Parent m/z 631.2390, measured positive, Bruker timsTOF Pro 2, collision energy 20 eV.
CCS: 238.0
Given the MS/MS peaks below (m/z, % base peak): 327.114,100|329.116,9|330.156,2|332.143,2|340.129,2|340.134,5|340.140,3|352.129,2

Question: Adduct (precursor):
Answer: [2M+Na]+
Question: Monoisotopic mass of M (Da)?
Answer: 304.1245
Question: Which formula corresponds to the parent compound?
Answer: C16H20N2O2S
